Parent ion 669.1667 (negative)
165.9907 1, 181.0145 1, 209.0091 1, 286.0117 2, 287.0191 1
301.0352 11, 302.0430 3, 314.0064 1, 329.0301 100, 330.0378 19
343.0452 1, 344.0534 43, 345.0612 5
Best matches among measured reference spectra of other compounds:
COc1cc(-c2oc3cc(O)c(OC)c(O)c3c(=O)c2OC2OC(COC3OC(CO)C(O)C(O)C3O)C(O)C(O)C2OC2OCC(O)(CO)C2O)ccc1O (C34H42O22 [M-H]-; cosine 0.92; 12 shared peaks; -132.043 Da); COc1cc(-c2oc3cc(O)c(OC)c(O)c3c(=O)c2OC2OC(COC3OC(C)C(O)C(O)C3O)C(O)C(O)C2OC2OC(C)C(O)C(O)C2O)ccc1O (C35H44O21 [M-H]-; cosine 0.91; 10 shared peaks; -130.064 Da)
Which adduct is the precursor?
[M-H]-
Write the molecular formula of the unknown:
C29H34O18
Key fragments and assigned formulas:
344.0534 C17H12O8-, 330.0378 C16H10O8-, 329.0301 C16H9O8-
Compound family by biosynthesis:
Shikimates and Phenylpropanoids > Flavonoids
In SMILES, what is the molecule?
COc1cc(-c2oc3c(OC)c(O)cc(O)c3c(=O)c2OC2OC(CO)C(O)C(O)C2OC2OC(CO)C(O)C(O)C2O)ccc1O
Name:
Limocitrin 3-O-sophoroside
MS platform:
Orbitrap ID-X
Collision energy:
NCE 45
